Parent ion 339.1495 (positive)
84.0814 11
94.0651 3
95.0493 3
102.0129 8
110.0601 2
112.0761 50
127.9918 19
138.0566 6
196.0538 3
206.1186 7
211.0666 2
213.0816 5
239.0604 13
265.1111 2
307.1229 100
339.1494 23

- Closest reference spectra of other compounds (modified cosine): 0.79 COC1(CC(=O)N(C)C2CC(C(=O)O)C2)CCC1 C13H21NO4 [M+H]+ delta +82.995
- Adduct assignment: [M+H]+
- Formulas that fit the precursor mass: C15H22N4O3S (+2.8 ppm), C14H24ClF5O (-4.0 ppm), C12H26N4O3S2 (-7.1 ppm), C12H23F5N2OS (-8.6 ppm); 52 CHNOPSFCl formulas within 10 ppm
- Empirical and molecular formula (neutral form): C15H22N4O3S
- Losses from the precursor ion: CH4O (methanol) to 307.1229
- Identify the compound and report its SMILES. COC1(CC(=O)N2CCC(C(=O)Nc3nncs3)CC2)CCC1
- Instrument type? Bruker timsTOF Pro 2
- Which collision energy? stepped 20/40/60 eV
- Collision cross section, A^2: 258.2
